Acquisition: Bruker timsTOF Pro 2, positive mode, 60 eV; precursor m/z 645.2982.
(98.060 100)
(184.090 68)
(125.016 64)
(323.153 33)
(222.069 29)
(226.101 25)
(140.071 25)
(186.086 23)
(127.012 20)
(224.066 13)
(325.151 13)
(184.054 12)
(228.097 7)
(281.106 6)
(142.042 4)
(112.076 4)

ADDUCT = [2M+H]+
NEUTRAL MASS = 322.1448
FORMULA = C17H23ClN2O2
DIAGNOSTIC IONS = 125.016 = chlorobenzyl
SMILES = CC(C)N(Cc1cccc(Cl)c1)C(=O)CC1CCCC(=O)N1
NAME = N-[(3-chlorophenyl)methyl]-2-(6-oxopiperidin-2-yl)-N-(propan-2-yl)acetamide
